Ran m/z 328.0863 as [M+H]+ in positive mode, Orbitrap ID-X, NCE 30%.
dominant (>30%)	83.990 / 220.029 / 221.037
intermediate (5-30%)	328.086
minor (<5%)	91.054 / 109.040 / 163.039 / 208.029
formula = C15H13N5O2S
smiles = Cc1ccc(OCc2nnc3sc(-c4cc(C)on4)nn23)cc1
name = 6-(5-methyl-3-isoxazolyl)-3-[(4-methylphenoxy)methyl][1,2,4]triazolo[3,4-b][1,3,4]thiadiazole
